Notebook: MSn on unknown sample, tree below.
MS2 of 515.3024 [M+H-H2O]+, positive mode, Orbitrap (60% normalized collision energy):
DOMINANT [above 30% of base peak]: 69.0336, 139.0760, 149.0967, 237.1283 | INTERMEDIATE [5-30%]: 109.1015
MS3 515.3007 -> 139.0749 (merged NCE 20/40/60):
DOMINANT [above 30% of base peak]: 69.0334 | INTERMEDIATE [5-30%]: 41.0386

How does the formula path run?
C30H43O7+ -(C22H32O5)-> C8H11O2+
Question: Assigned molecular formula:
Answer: C30H44O8
Question: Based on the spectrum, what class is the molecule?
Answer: Lipids and lipid-like molecules > Prenol lipids
Question: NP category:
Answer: Terpenoids > Triterpenoids
Question: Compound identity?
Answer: Ganoderic Acid G
Question: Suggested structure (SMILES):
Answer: C(C)(CC(=O)CC(C)C(=O)O)C1CC(=O)C2(C)C3=C(C(=O)C(O)C12C)C1(C)CCC(O)C(C)(C)C1CC3O
Question: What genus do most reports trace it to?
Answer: Ganoderma
